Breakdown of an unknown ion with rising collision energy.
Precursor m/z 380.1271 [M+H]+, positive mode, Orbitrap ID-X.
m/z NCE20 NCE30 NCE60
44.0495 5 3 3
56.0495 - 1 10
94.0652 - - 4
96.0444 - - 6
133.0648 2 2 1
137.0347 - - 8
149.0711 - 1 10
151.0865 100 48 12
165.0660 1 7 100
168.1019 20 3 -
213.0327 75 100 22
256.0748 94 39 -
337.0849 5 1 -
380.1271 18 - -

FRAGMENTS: 256.0748 C10H14N3O3S+, 213.0327 C8H9N2O3S+, 168.1019 C9H14NO2+, 151.0865 C8H11N2O+, 56.0495 C3H6N+
FORMULA: C17H21N3O5S
SMILES: COc1ccccc1OCCNS(=O)(=O)c1cc2n(c1)CCCNC2=O
